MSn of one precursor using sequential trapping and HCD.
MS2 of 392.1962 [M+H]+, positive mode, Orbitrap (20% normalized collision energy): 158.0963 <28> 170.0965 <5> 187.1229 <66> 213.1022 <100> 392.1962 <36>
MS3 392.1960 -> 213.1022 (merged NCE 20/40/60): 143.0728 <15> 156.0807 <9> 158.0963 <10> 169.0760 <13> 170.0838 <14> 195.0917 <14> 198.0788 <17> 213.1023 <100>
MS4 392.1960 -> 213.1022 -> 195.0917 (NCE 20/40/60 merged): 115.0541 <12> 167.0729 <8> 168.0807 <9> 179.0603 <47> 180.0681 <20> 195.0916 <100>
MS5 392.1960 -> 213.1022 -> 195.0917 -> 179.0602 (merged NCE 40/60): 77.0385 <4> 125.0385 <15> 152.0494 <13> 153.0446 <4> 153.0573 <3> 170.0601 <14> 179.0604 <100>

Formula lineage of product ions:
C23H26N3O3+ -(C10H13NO2)-> C13H13N2O+ -(H2O)-> C13H11N2+ -(CH4)-> C12H7N2+
Q: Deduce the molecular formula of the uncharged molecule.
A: C23H25N3O3
Q: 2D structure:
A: CCOC(=O)Cc1ccc(NC(=O)N2CCc3cn(C)c4cccc(c34)C2)cc1
Q: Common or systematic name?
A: ETHYL 2-(4-{[(1-METHYL-1,3,4,6-TETRAHYDRO-5H-AZEPINO[5,4,3-CD]INDOL-5-YL)CARBONYL]AMINO}PHENYL)ACETATE
